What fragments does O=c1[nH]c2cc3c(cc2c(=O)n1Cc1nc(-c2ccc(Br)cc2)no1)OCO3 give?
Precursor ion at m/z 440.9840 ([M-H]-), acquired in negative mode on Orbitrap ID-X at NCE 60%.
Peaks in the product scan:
strong (> 30 %) | 189.0295,41.9980,118.0290,217.0243,161.0347
medium (5–30 %) | 205.0245,176.0217
